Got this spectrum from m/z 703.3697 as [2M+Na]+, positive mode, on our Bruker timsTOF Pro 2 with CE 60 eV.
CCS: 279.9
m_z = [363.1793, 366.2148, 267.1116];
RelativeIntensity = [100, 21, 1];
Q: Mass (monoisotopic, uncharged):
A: 340.1899
Q: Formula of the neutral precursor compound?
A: C19H24N4O2
Q: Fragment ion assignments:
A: 363.1793 C19H24N4NaO2+
Q: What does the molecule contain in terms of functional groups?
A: amide; lactam; benzene ring; pyrazole
Q: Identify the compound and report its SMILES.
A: CCC1(CC)CNC(=O)C1NC(=O)c1cc(C)n(-c2ccccc2)n1
